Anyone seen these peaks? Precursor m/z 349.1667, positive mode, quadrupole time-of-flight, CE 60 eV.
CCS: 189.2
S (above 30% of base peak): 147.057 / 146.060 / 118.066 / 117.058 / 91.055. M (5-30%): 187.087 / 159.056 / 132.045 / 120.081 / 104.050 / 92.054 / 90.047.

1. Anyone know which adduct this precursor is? [M+H]+
2. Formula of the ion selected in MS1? C20H21N4O2+
3. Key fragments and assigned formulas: 118.066 C8H8N+; 117.058 C8H7N+; 91.055 C7H7+
4. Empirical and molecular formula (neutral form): C20H20N4O2
5. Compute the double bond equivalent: 13
6. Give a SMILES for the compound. CC(Cn1ncc2ccccc2c1=O)NC(=O)C1CC1c1ccncc1
